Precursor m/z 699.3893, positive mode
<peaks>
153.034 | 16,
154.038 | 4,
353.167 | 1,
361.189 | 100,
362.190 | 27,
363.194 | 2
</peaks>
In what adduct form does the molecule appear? [2M+Na]+. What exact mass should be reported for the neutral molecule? 338.1994. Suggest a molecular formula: C21H26N2O2. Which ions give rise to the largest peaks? 361.189 C21H26N2NaO2+. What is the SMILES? CCCC(C(=O)NCC(=O)Nc1c(C)cccc1C)c1ccccc1. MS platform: Bruker timsTOF Pro 2. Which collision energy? 60 eV. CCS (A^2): 266.7.
